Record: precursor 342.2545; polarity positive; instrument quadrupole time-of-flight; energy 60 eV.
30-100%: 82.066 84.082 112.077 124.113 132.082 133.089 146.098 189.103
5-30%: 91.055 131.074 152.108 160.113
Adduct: [M+H]+
Formula: C21H31N3O
Smiles: CN(c1ccccc1)C1CCN(C(=O)C2CCCNC2C2CC2)CC1
